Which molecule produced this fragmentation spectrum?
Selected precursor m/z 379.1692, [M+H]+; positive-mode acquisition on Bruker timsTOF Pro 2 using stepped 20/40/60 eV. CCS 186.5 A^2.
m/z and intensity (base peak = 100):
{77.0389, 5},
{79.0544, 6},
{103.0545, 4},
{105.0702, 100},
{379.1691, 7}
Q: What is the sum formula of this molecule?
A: C19H26N2O4S
Q: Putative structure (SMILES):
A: CCN(C(=O)C1CC(=O)N(Cc2ccc(C)cc2)C1)C1CCS(=O)(=O)C1
